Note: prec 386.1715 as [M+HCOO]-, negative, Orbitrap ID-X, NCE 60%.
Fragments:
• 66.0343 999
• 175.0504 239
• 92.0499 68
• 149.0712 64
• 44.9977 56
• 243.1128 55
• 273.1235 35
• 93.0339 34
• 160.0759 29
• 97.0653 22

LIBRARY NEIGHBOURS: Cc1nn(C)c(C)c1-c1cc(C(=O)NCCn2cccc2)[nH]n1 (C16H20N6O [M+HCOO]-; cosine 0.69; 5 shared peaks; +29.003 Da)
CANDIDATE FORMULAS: C15H27F3NO2P (+0.4 ppm), C19H23N3O3 (-1.9 ppm), C10H25FN7O3P (-2.2 ppm); 20 CHNOPSFCl formulas within 5 ppm
FORMULA: C19H23N3O3
GROUPS: amide, benzene ring
SMILES: CNC(=O)c1cccc(NC(=O)CC2(n3cccc3)CCOCC2)c1
